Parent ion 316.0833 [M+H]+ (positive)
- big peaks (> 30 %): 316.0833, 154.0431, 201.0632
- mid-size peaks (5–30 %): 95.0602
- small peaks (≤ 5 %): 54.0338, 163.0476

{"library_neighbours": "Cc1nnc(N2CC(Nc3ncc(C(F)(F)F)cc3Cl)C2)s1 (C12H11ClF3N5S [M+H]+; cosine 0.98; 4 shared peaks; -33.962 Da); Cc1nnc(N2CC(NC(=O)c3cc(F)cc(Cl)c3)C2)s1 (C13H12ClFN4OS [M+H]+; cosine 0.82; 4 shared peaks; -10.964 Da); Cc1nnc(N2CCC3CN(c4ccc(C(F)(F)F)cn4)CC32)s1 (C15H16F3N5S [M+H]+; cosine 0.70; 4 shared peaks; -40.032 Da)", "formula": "C12H12F3N5S", "smiles": "Cc1nnc(N2CC(Nc3ccc(C(F)(F)F)cn3)C2)s1", "instrument": "Orbitrap ID-X", "collision_energy": "20% (normalized)"}
